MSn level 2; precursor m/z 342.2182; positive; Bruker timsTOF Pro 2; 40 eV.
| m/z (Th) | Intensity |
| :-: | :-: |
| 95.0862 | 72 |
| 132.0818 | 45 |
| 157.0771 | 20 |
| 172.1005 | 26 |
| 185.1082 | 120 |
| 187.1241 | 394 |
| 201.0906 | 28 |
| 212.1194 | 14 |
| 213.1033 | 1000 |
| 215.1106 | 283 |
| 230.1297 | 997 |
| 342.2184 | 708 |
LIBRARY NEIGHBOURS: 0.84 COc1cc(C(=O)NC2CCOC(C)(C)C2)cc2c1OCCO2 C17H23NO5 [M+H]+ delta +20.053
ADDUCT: [M+H]+
FORMULA: C20H27N3O2
FRAGMENTS: 230.1297 C13H16N3O+; 213.1033 C13H13N2O+; 187.1241 C12H15N2+
GROUPS: amide, alcohol, benzene ring
NAME: 2,3-diethyl-N-[(1s,4s)-4-(hydroxymethyl)cyclohexyl]quinoxaline-6-carboxamide
SMILES: CCc1nc2ccc(C(=O)NC3CCC(CO)CC3)cc2nc1CC
